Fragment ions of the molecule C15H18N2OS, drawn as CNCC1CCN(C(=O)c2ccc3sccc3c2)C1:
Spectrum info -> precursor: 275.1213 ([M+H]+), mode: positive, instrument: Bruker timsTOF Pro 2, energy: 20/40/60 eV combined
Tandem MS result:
Product m/z  Int.         ion
89.0393      13
133.0117     62           C8H5S+
161.0069     100          C9H5OS+
275.1224     34           C15H19N2OS+
CCS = 165.0
